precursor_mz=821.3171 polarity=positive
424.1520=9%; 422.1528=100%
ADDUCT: [2M+Na]+
NEUTRAL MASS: 399.1628
FORMULA: C18H26FN3O4S
INSTRUMENT: Bruker timsTOF Pro 2
COLLISION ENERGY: 40 eV
CCS: 265.2
